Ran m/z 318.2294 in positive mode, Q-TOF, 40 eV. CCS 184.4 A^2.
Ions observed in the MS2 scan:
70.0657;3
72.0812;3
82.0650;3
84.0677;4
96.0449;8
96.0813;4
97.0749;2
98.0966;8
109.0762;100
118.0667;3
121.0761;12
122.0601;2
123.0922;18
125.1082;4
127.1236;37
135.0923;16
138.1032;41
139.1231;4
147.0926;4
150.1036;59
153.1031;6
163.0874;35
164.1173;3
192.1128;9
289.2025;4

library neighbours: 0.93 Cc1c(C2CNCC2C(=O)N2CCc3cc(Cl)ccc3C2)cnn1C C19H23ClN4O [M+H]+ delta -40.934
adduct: [M+H]+
candidate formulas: C17H27N5O (+1.8 ppm), C14H28FN5O2 (-1.8 ppm), C15H32N3O2P (-3.4 ppm); 8 CHNOPSFCl formulas within 10 ppm
formula: C17H27N5O
fragments: 150.1036 C8H12N3+, 138.1032 C7H12N3+, 109.0762 C6H9N2+
name: 1-cyclopropyl-4-[(3R,4S)-4-(1,5-dimethyl-1H-pyrazol-4-yl)pyrrolidine-3-carbonyl]piperazine
smiles: Cc1c(C2CNCC2C(=O)N2CCN(C3CC3)CC2)cnn1C
